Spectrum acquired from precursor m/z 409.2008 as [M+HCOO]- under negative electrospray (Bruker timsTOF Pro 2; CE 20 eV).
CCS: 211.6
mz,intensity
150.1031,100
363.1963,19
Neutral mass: 364.2012. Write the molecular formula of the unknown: C20H24N6O. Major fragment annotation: 363.1963 C20H23N6O-; 150.1031 C8H12N3-. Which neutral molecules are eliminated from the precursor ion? CH2O2 (formic acid from the adduct) to 363.1963. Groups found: urea; benzene ring; piperidine; pyrazole. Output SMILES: CC(NC(=O)N1CCC(c2ccn[nH]2)CC1)c1ccc(-n2cccn2)cc1.
